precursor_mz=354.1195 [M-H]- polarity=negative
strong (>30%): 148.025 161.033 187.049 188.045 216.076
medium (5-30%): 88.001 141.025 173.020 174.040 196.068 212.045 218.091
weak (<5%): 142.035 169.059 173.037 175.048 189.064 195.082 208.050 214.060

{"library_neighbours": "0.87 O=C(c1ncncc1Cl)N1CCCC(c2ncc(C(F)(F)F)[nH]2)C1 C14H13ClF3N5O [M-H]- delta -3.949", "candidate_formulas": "C9H22Cl2F3N7 (+0.5 ppm), C15H16F3N5O2 (+3.3 ppm), C11H21F4NO7 (+3.8 ppm); 72 CHNOPSFCl formulas within 10 ppm", "formula": "C15H16F3N5O2", "smiles": "COc1ccc(C(=O)N2CCCC(c3ncc(C(F)(F)F)[nH]3)C2)nn1", "instrument": "Bruker timsTOF Pro 2", "collision_energy": "60 eV", "ccs": "174.5"}
